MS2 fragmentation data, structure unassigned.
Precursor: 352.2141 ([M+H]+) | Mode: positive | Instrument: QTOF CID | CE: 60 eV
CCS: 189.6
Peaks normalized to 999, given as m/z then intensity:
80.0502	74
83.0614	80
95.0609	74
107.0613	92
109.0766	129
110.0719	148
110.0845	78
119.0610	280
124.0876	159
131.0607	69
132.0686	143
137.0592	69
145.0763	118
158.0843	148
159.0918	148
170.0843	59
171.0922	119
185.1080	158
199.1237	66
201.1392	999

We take [M+H]+, so the intact neutral weighs 352.2141 - 1.0073 = 351.2068 Da.
Searched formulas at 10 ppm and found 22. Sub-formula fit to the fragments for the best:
C17H26FN5O2 -0.7 ppm, 98%
C18H30N3O2P -2.1 ppm, 98%
C20H25N5O +2.6 ppm, 98%
C19H30ClN3O -2.6 ppm, 85%
C17H29N5OS -7.0 ppm, 98%
Fragment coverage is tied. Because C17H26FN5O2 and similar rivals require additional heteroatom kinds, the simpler C20H25N5O is chosen (+2.6 ppm; RDBE 11).
Taking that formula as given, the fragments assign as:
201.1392 C13H17N2+, loss of C7H9N3O
185.1080 C12H13N2+, loss of C8H13N3O
158.0843 C10H10N2+, loss of C10H16N3O
124.0876 C6H10N3+, loss of C14H16N2O
119.0610 C7H7N2+, loss of C13H19N3O
For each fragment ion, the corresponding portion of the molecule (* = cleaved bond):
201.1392 *n1c(C2CCCCC2)nc2ccccc21
119.0610 *c1nc2ccccc2n1*
What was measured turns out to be Cc1c(NC(=O)Cn2c(C3CCCCC3)nc3ccccc32)cnn1C, i.e. C20H25N5O.
